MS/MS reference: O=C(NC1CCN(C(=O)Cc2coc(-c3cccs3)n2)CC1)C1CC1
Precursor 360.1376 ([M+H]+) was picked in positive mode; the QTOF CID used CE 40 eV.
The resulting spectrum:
+++ [30-100%]: [84.082, 192.013]
++ [5-30%]: [101.109, 109.012, 110.991, 127.088, 136.022, 152.108, 164.017, 169.134, 209.039, 221.039, 251.139, 275.085, 292.112]
+ [0-5%]: [83.014, 124.076, 183.114, 193.045, 360.137]
CCS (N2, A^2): 181.2
